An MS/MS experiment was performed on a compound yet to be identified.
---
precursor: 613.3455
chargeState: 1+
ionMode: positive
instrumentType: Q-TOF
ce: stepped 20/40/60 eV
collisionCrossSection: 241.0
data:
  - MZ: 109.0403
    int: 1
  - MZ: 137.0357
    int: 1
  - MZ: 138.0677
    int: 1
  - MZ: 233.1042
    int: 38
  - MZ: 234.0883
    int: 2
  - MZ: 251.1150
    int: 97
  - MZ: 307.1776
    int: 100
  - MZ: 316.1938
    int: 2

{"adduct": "[2M+H]+", "neutral_mass": "306.1692", "fragments": "307.1776 C15H23N4O3+, 251.1150 C11H15N4O3+, 233.1042 C11H13N4O2+", "formula": "C15H22N4O3", "rdbe": "7", "groups": "amide; lactam; methoxy; pyrimidine", "smiles": "COc1cc(C(=O)NCC2CC(=O)N(C(C)(C)C)C2)ncn1", "name": "N-[(1-tert-butyl-5-oxopyrrolidin-3-yl)methyl]-6-methoxypyrimidine-4-carboxamide"}
